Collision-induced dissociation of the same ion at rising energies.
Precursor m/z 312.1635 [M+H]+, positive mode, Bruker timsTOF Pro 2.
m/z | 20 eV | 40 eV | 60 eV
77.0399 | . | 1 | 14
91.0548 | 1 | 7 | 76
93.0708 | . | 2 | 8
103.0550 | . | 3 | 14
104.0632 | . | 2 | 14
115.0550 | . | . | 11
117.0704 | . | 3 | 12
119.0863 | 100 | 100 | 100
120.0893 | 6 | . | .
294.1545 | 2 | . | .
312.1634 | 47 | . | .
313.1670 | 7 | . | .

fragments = 119.0863 C9H11+; 117.0704 C9H9+; 115.0550 C9H7+; 104.0632 C8H8+; 103.0550 C8H7+; 91.0548 C7H7+; 77.0399 C6H5+
formula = C16H25NO3S
smiles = Cc1cc(C)cc(CN(C)CC2(O)CCS(=O)(=O)CC2)c1
